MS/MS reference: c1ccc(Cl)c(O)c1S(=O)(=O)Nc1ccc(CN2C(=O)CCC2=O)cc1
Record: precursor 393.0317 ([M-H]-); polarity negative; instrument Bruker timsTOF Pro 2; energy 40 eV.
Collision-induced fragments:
# abundant [> 30 %]
98.0252 [C4H4NO2-]
# less abundant [5–30 %]
141.9828 / 189.9500 / 294.0001 [C13H9ClNO3S-]
# low abundance [≤ 5 %]
125.9881
Collision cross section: 188.2
